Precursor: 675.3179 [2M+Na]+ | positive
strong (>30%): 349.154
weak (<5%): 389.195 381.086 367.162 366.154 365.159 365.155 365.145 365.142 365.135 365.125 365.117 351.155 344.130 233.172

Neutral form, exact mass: 326.1630
Formula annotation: C19H22N2O3
Instrument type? Bruker timsTOF Pro 2
Which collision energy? 20 eV
CCS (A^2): 251.9
